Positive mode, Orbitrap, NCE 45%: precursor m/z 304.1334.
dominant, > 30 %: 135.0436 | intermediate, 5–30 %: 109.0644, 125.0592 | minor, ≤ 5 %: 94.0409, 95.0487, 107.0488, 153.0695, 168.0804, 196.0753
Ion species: [M+H]+
Deduce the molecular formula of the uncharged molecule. C20H17NO2
What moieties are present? amide, methoxy, benzene ring
Proposed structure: c1(C(=O)Nc2cccc(-c3ccccc3)c2)cccc(OC)c1
Name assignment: N-[1,1'-biphenyl]-3-yl-3-methoxybenzamide
